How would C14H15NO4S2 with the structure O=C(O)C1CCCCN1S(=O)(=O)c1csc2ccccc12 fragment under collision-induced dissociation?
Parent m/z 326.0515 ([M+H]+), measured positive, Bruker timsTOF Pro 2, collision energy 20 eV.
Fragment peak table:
# MAJOR [30-100%]
280.0465
# MODERATE [5-30%]
84.0810; 196.9731
Ion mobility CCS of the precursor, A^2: 175.4
